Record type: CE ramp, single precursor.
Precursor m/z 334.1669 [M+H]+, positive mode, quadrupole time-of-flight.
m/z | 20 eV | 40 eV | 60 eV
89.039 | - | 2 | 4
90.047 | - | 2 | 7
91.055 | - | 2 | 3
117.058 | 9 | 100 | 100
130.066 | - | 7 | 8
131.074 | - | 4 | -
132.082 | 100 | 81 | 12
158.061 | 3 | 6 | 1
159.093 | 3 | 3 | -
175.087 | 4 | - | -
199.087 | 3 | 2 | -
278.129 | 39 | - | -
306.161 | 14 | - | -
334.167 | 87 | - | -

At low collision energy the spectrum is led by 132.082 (C9H10N+); at high energy, 117.058 (C8H7N+) takes over.
Q: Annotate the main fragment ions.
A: 132.082 C9H10N+, 117.058 C8H7N+
Q: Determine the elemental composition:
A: C19H19N5O
Q: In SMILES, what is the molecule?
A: Cc1cccc(-n2cc(C(=O)NCC3(c4ccccn4)CC3)nn2)c1
Q: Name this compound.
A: 1-(3-methylphenyl)-N-{[1-(pyridin-2-yl)cyclopropyl]methyl}-1H-1,2,3-triazole-4-carboxamide
